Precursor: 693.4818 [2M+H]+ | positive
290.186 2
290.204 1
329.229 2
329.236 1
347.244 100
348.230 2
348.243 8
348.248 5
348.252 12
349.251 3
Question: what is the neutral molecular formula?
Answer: C19H30N4O2
Question: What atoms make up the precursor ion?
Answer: C38H61N8O4+
Question: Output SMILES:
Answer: CN1CCN(c2cc(C(=O)NCCC3CCCCC3O)ccn2)CC1
Question: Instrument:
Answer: Bruker timsTOF Pro 2
Question: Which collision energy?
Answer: 40 eV
Question: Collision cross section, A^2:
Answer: 267.0
